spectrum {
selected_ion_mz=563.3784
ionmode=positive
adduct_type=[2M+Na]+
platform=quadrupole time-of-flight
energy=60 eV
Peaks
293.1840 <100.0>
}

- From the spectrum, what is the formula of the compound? C14H26N2O3
- Annotated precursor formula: C28H52N4NaO6+
- Which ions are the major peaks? 293.1840 C14H26N2NaO3+
